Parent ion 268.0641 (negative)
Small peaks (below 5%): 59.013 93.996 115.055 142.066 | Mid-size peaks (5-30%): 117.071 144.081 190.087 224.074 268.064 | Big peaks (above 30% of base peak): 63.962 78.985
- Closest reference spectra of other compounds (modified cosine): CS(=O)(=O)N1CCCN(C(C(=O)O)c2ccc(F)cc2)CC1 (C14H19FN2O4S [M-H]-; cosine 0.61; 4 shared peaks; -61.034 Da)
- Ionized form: [M-H]-
- what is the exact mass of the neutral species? 269.0722
- Top-ranked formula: C12H15NO4S
- Annotated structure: C1Cc2ccccc2C(CC(=O)O)N1S(C)(=O)=O
- Name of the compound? 2-(2-methanesulfonyl-1,2,3,4-tetrahydroisoquinolin-1-yl)acetic acid
- Which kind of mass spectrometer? Orbitrap ID-X
- CE: NCE 15/20/60 merged
